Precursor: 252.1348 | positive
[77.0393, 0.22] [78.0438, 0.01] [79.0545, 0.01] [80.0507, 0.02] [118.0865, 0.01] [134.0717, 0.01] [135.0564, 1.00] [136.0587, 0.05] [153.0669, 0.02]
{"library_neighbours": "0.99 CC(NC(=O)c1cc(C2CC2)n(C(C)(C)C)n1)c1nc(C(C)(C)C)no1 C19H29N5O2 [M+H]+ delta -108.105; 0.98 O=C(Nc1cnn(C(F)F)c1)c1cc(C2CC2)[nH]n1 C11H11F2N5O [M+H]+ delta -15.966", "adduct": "[M+H]+", "formula": "C12H17N3O3", "groups": "carboxylic acid; amide; pyrazole", "smiles": "CCN(CCC(=O)O)C(=O)c1cc(C2CC2)[nH]n1", "name": "3-[1-(5-cyclopropyl-1H-pyrazol-3-yl)-N-ethylformamido]propanoic acid", "instrument": "Bruker timsTOF Pro 2", "collision_energy": "40 eV", "ccs": "157.2"}
